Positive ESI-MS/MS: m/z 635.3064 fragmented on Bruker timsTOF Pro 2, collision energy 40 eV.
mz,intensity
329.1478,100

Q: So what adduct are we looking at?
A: [2M+Na]+
Q: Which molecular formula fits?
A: C16H22N2O4
